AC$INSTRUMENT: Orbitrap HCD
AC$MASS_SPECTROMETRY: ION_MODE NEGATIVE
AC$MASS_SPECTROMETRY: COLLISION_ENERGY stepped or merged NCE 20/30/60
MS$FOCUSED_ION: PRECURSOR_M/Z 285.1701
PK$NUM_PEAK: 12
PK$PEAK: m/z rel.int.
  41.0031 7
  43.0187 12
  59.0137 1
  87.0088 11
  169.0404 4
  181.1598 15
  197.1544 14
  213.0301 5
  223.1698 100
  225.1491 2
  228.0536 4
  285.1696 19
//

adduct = [M-H]-
formula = C15H26O5
rdbe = 3
groups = carboxylic acid; alcohol; long alkyl chain
smiles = OC(=O)CC(O)C(CCCCCCCCC=C)C(=O)O
